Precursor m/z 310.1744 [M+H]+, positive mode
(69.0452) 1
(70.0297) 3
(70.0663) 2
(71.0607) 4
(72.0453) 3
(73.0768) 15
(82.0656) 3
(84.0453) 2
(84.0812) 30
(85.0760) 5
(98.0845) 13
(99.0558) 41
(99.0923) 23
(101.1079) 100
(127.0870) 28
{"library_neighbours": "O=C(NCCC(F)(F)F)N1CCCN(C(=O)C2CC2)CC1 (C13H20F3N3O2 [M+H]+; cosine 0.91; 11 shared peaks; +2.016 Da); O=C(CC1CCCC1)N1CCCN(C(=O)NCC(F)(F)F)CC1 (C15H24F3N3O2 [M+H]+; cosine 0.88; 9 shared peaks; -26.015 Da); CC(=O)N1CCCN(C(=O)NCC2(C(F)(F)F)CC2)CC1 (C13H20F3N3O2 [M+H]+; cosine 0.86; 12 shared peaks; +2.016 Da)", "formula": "C13H22F3N3O2", "rdbe": "3", "smiles": "CC(C)C(=O)N1CCCN(C(=O)NC(C)C(F)(F)F)CC1", "instrument": "Bruker timsTOF Pro 2", "collision_energy": "60 eV", "ccs": "162.3"}
